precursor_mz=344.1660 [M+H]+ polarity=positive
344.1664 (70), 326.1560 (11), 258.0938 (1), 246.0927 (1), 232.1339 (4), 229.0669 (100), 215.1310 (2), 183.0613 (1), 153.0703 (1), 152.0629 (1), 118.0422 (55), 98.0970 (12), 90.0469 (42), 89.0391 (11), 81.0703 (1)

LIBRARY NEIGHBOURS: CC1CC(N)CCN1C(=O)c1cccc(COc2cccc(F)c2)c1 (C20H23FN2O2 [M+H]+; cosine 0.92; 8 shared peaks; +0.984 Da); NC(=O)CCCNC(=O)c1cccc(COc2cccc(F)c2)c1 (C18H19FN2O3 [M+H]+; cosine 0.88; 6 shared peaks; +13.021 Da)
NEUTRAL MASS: 343.1584
FORMULA: C20H22FNO3
SMILES: CC1(CO)CCCN1C(=O)c1cccc(COc2cccc(F)c2)c1
INSTRUMENT: Bruker timsTOF Pro 2
COLLISION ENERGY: 20/40/60 eV combined
CCS: 179.7
